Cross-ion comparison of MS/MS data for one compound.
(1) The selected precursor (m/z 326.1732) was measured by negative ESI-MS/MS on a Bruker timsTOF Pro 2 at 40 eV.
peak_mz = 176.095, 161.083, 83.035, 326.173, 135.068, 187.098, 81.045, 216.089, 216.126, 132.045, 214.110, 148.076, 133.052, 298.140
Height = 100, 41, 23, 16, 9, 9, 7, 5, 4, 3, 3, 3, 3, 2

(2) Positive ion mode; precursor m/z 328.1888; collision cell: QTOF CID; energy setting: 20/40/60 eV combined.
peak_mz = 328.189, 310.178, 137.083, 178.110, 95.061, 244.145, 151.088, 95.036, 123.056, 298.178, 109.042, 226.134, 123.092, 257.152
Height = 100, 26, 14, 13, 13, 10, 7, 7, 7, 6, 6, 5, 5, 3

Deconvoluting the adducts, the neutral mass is 327.1805 from 326.1732 as [M-H]-; 327.1815 from 328.1888 as [M+H]+.
1. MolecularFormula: C16H21N7O
2. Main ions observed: from the [M-H]- precursor, 187.098 C10H11N4-, 176.095 C8H10N5-, 161.083 C8H9N4-, 135.068 C6H7N4-, 81.045 C4H5N2-
3. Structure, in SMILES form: CCCc1cc(NC2CCOC2c2ccnn2C)n2ncnc2n1
